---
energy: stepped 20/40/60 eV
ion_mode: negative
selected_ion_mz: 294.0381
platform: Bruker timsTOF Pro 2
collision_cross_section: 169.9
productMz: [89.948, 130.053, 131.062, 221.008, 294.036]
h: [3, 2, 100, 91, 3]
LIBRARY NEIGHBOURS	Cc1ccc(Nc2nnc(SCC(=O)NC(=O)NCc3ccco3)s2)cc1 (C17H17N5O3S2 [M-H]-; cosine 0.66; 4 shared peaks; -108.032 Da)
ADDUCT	[M-H]-
CANDIDATE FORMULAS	C6H12F3N3O5S (+1.4 ppm), C12H13N3O2S2 (+1.6 ppm), C7H14ClN7S2 (+4.5 ppm), C9H12ClF2N5S (-5.5 ppm); 58 CHNOPSFCl formulas within 10 ppm
FORMULA	C12H13N3O2S2
SMILES	COC(=O)CSc1nnc(Nc2cccc(C)c2)s1
